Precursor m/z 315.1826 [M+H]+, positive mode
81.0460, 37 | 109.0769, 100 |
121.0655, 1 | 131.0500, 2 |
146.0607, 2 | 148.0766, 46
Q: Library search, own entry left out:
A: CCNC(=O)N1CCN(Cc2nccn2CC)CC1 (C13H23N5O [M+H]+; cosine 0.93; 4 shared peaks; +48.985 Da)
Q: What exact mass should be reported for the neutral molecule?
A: 314.1743
Q: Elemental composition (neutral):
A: C17H22N4O2
Q: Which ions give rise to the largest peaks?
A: 148.0766 C9H10NO+; 109.0769 C6H9N2+; 81.0460 C4H5N2+
Q: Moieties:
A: amide; secondary amine; benzene ring; pyrazole
Q: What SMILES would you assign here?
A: CCn1cc(CN(C)C(=O)C2NCCOc3ccccc32)cn1
Q: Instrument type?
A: Bruker timsTOF Pro 2
Q: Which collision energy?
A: 40 eV
Q: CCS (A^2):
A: 176.2
